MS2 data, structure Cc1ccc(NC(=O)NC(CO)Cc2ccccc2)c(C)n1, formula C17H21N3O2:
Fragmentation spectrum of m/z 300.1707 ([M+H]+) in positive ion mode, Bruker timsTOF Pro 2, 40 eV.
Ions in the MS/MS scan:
mz[121.0763] = 7 | mz[123.0920] = 13 | mz[149.0715] = 100
Ion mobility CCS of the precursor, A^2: 175.3
